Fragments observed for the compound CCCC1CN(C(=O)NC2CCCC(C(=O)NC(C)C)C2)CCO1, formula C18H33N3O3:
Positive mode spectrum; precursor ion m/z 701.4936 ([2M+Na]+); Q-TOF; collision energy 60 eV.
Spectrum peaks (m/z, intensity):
MAJOR (30-100%) at m/z 362.2425 [C18H33N3NaO3+].
MODERATE (5-30%) at m/z 233.1257 [C11H18N2NaO2+].
CCS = 272.8
